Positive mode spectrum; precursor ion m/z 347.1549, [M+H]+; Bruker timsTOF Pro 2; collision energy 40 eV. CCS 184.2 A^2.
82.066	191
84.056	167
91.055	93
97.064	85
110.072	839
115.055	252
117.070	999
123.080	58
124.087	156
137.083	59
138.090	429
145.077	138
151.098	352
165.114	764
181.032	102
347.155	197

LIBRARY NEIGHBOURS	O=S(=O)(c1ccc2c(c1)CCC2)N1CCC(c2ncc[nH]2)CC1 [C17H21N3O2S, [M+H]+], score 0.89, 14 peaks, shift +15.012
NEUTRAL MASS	346.1463
FORMULA	C17H22N4O2S
PRECURSOR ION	C17H23N4O2S+
FRAGMENTS	165.114 C8H13N4+; 151.098 C7H11N4+; 117.070 C9H9+; 115.055 C9H7+; 110.072 C5H8N3+
DIAGNOSTIC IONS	91.055 = benzyl/tropylium
SMILES	Cc1nc(C2CCN(S(=O)(=O)c3ccc4c(c3)CCC4)CC2)n[nH]1
